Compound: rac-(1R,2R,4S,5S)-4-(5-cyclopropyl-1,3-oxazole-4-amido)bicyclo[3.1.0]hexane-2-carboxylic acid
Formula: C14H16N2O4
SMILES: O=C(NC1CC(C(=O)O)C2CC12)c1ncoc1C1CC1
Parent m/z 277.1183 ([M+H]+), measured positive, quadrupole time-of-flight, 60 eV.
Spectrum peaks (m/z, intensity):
# abundant, 30-100%
77.0396; 79.0551
# less abundant, 5-30%
108.0449; 80.0505; 69.0343
# low abundance, 0-5%
136.0399; 78.0346; 81.0710; 97.0656
Collision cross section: 158.9
